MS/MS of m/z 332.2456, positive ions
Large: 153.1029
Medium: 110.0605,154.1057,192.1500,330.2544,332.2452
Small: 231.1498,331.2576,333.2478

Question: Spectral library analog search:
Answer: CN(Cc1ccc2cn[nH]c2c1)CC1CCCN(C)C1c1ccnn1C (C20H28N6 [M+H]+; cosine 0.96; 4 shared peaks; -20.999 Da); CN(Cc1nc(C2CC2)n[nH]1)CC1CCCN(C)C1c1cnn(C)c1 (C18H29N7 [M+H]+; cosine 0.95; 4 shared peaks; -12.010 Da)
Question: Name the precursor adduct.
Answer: [M+H]+
Question: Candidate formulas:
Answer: C16H34N3O2P (-1.6 ppm), C18H29N5O (+3.4 ppm), C15H33N5OS (-6.8 ppm), C13H29F4N5 (+7.3 ppm); 8 CHNOPSFCl formulas within 10 ppm
Question: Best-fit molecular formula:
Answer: C18H29N5O
Question: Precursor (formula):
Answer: C18H30N5O+
Question: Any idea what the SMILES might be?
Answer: Cc1nc(CN(C)CC2CCCN(C)C2c2cnn(C)c2)oc1C
Question: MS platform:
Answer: Bruker timsTOF Pro 2
Question: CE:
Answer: 20 eV
Question: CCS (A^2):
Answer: 179.2
